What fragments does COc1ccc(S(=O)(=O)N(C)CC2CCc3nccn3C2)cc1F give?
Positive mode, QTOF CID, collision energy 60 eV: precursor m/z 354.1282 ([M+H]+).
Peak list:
Mass Abund
121.077 100
95.062 16
82.054 14
107.062 13
81.046 7
119.061 5
135.093 4
106.053 4
CCS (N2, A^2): 179.8
